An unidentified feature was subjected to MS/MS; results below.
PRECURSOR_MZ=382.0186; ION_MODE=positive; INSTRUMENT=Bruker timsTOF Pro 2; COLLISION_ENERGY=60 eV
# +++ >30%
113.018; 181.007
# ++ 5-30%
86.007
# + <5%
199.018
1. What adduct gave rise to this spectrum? [M+H]+
2. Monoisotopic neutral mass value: 381.0106
3. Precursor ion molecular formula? C16H14Cl2N3O2S+
4. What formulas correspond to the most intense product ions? 181.007 C7H5N2O2S+, 113.018 C4H5N2S+
5. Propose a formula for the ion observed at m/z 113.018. C4H5N2S+
6. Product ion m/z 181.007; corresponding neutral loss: C9H9Cl2N
7. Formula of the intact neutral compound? C16H13Cl2N3O2S
8. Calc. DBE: 11
9. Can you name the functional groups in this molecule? amide, thioether, benzene ring, pyrimidine, aryl chloride
10. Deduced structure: C1CN(C(=O)c2cnc3n(c2=O)CCS3)Cc2cc(Cl)cc(Cl)c21
